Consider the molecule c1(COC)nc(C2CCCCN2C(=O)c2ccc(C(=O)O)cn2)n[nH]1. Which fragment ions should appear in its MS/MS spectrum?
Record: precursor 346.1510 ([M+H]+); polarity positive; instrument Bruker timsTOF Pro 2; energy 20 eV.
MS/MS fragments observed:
84.082 4 C5H10N+
148.088 20 C8H10N3+
219.077 4 C11H11N2O3+
233.093 20 C12H13N2O3+
263.078 4
286.120 17
314.125 24 C15H16N5O3+
346.152 100 C16H20N5O4+
